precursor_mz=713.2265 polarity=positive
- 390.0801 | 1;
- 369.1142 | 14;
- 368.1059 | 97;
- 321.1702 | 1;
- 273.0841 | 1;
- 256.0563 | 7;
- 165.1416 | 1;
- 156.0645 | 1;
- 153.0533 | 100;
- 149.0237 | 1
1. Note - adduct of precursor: [2M+Na]+
2. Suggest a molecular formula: C16H18F3NO4
3. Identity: 2-[1-(oxan-3-yl)-N-{[4-(trifluoromethyl)phenyl]methyl}formamido]acetic acid
4. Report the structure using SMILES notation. O=C(O)CN(Cc1ccc(C(F)(F)F)cc1)C(=O)C1CCCOC1
5. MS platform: Bruker timsTOF Pro 2
6. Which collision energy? 60 eV
7. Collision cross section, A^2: 262.7
